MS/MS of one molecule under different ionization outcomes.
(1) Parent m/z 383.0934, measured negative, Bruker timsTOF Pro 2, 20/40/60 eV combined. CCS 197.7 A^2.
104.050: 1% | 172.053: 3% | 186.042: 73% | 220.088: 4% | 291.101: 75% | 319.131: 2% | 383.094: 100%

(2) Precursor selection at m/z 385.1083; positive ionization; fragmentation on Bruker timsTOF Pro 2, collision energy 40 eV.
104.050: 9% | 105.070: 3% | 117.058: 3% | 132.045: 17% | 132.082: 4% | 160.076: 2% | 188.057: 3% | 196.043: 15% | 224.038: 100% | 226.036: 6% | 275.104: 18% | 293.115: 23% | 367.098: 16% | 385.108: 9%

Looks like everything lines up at 384.1007 from 383.0934 as [M-H]-; 384.1010 from 385.1083 as [M+H]+ neutral.
- Empirical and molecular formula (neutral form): C17H16N6O3S
- Fragment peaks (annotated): from the [M+H]+ precursor, 367.098 C17H15N6O2S+, 293.115 C15H13N6O+, 275.104 C15H11N6+, 224.038 C10H10NO3S+, 132.045 C8H6NO+
- SMILES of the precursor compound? O=C(Nc1nnc(-c2ccccn2)[nH]1)c1cccc(N2CCCS2(=O)=O)c1
